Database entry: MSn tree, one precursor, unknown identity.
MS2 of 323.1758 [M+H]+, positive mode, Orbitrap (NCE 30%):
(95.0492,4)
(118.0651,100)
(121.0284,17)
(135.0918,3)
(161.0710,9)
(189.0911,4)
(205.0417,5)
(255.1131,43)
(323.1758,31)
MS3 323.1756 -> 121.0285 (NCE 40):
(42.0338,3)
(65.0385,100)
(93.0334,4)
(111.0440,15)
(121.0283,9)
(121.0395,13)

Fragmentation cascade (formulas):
C20H23N2O2+ -(C13H18N2)-> C7H5O2+
{"formula": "C20H22N2O2", "smiles": "CC(=NNC(=O)c1ccc(OC2CCCC2)cc1)c1ccccc1"}
